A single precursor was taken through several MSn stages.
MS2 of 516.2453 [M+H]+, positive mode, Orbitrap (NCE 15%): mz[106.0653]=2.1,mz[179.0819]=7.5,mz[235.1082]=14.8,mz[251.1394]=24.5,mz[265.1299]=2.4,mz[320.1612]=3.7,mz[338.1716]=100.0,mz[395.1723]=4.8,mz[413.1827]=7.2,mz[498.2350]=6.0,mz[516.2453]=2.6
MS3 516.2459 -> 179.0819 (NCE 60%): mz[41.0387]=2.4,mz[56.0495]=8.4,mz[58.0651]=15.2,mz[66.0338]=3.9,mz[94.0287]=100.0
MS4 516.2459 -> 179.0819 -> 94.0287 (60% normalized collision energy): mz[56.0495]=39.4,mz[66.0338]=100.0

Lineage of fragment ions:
C25H34N5O7+ -(C16H23N3O5)-> C9H11N2O2+ -(C4H7NO)-> C5H4NO+
{"formula": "C25H33N5O7", "class": "Organic acids and derivatives > Peptidomimetics > Hybrid peptides", "smiles": "CCC(NC(=O)CC(NC(=O)C(CO)NC(=O)C(CC)NC(=O)c1ccc[nH]1)c1ccccc1)C(=O)O", "name": "Asterinin D"}
